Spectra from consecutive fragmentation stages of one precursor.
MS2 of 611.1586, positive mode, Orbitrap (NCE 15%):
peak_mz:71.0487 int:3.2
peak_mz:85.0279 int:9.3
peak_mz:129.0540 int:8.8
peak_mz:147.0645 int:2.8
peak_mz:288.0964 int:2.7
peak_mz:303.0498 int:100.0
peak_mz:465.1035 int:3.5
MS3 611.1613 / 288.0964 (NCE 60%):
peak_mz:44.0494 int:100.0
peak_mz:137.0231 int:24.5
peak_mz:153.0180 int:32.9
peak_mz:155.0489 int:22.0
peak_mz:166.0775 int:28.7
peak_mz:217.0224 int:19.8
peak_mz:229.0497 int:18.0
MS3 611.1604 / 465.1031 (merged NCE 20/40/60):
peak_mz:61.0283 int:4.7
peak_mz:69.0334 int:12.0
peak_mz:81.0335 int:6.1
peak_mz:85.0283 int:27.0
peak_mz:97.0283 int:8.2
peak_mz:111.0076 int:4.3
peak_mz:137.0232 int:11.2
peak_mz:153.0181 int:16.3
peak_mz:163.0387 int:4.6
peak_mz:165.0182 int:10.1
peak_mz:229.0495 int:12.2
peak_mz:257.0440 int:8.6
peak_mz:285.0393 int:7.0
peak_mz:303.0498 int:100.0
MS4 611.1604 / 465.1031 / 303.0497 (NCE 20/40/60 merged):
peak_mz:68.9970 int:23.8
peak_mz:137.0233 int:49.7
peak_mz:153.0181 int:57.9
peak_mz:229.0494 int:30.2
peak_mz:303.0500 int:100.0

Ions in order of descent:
C27H31O16+, minus C6H10O4 gives C21H21O12+, minus C6H10O5 gives C15H11O7+
Adduct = [M+H]+
Formula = C27H30O16
Class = Flavonoid glycosides
Smiles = CC1OC(OCC2OC(Oc3c(-c4ccc(O)c(O)c4)oc4cc(O)cc(O)c4c3=O)C(O)C(O)C2O)C(O)C(O)C1O
Name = RUTIN
Reported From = Hypericum perforatum, Styphnolobium japonicum and 668 more
